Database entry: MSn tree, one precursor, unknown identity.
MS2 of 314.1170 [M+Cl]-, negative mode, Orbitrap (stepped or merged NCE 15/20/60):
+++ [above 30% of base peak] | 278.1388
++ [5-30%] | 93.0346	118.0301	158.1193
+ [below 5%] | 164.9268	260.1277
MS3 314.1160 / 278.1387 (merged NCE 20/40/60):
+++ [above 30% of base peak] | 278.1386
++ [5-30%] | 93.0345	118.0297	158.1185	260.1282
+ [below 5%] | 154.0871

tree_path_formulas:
C15H21ClNO4-, minus ClH gives C15H20NO4-
Neutral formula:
C15H21NO4
Which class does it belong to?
Benzenoids > Benzene and substituted derivatives > Benzoic acids and derivatives
Assigned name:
Salcaprozic acid
SMILES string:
O=C(O)CCCCCCCNC(=O)c1ccccc1O
